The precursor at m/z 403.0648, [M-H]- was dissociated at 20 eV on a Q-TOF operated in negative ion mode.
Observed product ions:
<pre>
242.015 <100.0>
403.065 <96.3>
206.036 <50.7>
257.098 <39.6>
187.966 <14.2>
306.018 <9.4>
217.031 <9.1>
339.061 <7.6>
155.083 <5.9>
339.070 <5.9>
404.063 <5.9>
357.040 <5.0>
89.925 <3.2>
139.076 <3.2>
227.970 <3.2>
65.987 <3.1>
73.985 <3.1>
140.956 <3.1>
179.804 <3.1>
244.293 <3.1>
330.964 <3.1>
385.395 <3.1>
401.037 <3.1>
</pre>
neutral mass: 404.0728
formula: C17H22Cl2N2O3S
smiles: CC(CCS(C)=O)NC(=O)C1CCCN1C(=O)c1cc(Cl)cc(Cl)c1
